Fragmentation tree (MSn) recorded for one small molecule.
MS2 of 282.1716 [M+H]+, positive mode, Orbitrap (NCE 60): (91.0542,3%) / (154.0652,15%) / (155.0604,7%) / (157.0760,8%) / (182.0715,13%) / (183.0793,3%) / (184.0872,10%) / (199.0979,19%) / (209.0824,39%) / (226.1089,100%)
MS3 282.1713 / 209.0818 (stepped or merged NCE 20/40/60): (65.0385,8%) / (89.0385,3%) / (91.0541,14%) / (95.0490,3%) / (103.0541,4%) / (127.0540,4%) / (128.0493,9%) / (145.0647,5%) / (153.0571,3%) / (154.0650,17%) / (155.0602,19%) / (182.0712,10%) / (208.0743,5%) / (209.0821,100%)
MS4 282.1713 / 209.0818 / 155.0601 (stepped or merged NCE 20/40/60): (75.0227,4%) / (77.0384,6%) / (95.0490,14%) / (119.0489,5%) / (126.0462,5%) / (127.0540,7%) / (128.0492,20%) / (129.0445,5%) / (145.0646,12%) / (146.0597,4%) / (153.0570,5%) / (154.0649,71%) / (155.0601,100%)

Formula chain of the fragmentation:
C16H20N5+, minus C4H11N gives C12H9N4+, minus C2H2N2 gives C10H7N2+
- Empirical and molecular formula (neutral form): C16H19N5
- In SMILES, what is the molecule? Cc1ccc(-c2nn(C(C)(C)C)c3ncnc(N)c23)cc1
